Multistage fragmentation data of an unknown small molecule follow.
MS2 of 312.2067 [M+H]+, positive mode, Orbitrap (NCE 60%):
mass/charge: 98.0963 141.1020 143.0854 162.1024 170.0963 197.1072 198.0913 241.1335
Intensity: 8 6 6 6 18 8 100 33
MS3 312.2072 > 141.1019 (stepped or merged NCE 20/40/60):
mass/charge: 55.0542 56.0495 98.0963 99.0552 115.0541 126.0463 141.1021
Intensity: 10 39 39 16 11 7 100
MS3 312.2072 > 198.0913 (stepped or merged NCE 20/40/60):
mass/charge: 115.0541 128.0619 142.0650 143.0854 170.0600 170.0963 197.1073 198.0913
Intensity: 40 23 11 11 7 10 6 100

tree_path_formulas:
C19H26N3O+ -(C12H13N)-> C7H13N2O+
C19H26N3O+ -(C6H14N2)-> C13H12NO+
What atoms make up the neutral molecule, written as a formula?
C19H25N3O
Compound:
1-ETHYL-4-PHENYL-N-[2-(PYRROLIDIN-1-YL)ETHYL]-1H-PYRROLE-2-CARBOXAMIDE
Translate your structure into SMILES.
CCn1cc(-c2ccccc2)cc1C(=O)NCCN1CCCC1
